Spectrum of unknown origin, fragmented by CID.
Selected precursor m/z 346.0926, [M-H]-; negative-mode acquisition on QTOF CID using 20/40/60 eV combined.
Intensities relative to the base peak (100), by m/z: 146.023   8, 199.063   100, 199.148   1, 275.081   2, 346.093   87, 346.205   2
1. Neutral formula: C16H12F3N5O
2. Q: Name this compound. N-[5-(4-methylphenyl)-4H-1,2,4-triazol-3-yl]-6-(trifluoromethyl)pyridine-3-carboxamide
3. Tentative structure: Cc1ccc(-c2nnc(NC(=O)c3ccc(C(F)(F)F)nc3)[nH]2)cc1
